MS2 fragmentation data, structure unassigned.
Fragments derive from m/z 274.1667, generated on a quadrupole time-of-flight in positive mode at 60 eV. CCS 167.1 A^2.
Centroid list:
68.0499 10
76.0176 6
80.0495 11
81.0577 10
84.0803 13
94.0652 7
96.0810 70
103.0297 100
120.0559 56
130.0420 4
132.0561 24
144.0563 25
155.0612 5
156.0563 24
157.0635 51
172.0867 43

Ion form [M+H]+; neutral M computed as 274.1667 - 1.0073 = 273.1594.
For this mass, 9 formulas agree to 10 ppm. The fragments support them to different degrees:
C14H19N5O +1.7 ppm, 100%
C11H20FN5O2 -2.5 ppm, 27%
C12H24N3O2P -4.4 ppm, 27%
Formula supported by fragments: C14H19N5O, +1.7 ppm, RDBE 8.
Peak-by-peak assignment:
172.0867 C10H10N3+, loss of C4H10N2O
156.0563 C9H6N3+, loss of C5H14N2O
144.0563 C8H6N3+, loss of C6H14N2O
132.0561 C7H6N3+, loss of C7H14N2O
120.0559 C6H6N3+, loss of C8H14N2O
103.0297 C6H3N2+, loss of C8H17N3O
96.0810 C6H10N+, loss of C8H10N4O
Annotation: CNC(=O)CN1CCC(Nc2ccc(C#N)cn2)CC1, C14H19N5O
